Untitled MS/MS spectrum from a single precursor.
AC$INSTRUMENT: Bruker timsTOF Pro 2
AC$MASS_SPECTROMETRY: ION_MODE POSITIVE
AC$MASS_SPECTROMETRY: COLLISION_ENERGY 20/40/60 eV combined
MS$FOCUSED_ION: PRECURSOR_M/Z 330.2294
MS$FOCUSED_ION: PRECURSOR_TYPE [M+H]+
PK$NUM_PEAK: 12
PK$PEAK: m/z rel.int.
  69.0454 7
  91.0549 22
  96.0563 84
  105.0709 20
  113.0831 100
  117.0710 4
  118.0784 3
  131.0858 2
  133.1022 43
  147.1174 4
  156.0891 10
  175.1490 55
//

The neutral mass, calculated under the [M+H]+ assumption, is 330.2294 - 1.0073 = 329.2221 Da.
Tolerance 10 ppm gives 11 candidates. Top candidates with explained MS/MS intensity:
C18H27N5O +1.7 ppm, 100%
C15H28FN5O2 -1.8 ppm, 98%
C16H32N3O2P -3.3 ppm, 67%
C15H31N5OS -8.5 ppm, 98%
Parsimony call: C18H27N5O (+1.7 ppm, RDBE 8) beats C15H28FN5O2, which covers the fragments equally but needs more heteroatom kinds.
Consistent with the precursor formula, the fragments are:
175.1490 C13H19+, loss of C5H9N5O
156.0891 C5H10N5O+, loss of C13H18
133.1022 C10H13+, loss of C8H15N5O
113.0831 C4H9N4+, loss of C14H19NO
105.0709 C8H9+, loss of C10H19N5O
96.0563 C4H6N3+, loss of C14H22N2O
91.0549 C7H7+, loss of C11H21N5O; benzyl/tropylium
Substructures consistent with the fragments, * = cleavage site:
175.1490 *C(c1ccc(C(C)C)cc1)C(C)C
156.0891 *NC(=O)NCc1ncn(C)n1
113.0831 *NCc1ncn(C)n1
96.0563 *Cc1ncn(C)n1
These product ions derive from n1cn(C)nc1CNC(=O)NC(c1ccc(C(C)C)cc1)C(C)C, molecular formula C18H27N5O.
